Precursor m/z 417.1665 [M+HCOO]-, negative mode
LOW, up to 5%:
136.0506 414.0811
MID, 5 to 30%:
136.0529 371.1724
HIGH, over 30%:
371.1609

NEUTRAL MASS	372.1685
FORMULA	C20H24N2O5
PRECURSOR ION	C21H25N2O7-
SMILES	COc1ccc(CC(=O)NC2CCN(C(=O)c3ccoc3)CC2)cc1OC
INSTRUMENT	Bruker timsTOF Pro 2
COLLISION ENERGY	20 eV
CCS	201.1
